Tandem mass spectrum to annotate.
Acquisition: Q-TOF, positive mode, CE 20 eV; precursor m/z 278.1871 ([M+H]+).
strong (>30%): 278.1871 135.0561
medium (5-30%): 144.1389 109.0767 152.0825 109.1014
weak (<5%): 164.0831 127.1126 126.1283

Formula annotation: C15H23N3O2. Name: 1-(5-methylpyridin-3-yl)-3-{[2-(propan-2-yl)oxolan-3-yl]methyl}urea. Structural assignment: Cc1cncc(NC(=O)NCC2CCOC2C(C)C)c1.
